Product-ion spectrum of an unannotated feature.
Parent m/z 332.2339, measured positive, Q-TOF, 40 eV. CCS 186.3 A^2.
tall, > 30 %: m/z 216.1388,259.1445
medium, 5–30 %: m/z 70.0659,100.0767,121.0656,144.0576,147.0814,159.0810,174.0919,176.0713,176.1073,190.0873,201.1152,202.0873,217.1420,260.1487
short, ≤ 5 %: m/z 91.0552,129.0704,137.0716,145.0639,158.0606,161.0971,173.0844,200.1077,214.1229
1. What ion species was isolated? [M+H]+
2. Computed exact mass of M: 331.2260
3. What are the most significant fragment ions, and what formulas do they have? 259.1445 C15H19N2O2+, 216.1388 C14H18NO+, 159.0810 C11H11O+
4. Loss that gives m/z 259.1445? C4H11N
5. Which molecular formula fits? C19H29N3O2
6. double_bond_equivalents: 7
7. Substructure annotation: methoxy, tertiary amine, urea, benzene ring, pyrrolidine
8. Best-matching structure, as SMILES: COc1cccc(C2C(NC(=O)N(C)C(C)C)CCN2C2CC2)c1
